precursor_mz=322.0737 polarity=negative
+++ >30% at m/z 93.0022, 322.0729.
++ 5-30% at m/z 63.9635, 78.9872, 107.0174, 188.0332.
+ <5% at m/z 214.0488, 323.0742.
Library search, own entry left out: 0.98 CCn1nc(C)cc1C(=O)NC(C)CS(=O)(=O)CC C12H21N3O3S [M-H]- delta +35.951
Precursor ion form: [M-H]-
Which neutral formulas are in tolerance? C13H16F3NO3S (+2.1 ppm), C10H14F5NO5 (+5.5 ppm), C9H16F3NO8 (-5.6 ppm), C10H16Cl2FN7 (-5.7 ppm); 67 CHNOPSFCl formulas within 10 ppm
Identify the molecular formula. C13H16F3NO3S
Which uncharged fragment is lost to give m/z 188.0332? C5H10O2S
Molecular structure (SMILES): CCS(=O)(=O)CC(C)NC(=O)c1ccc(C(F)(F)F)cc1
Which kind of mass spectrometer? Bruker timsTOF Pro 2
Collision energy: 20 eV
Collision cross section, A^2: 168.7
